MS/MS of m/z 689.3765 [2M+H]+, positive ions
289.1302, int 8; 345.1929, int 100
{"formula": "C18H24N4O3", "fragments": "345.1929 C18H25N4O3+, 289.1302 C14H17N4O3+", "smiles": "C(C)N(C(=O)c1ncn(C(C)(C)C)n1)c1cccc(C(=O)OCC)c1", "instrument": "Bruker timsTOF Pro 2", "collision_energy": "20 eV", "ccs": "270.0"}
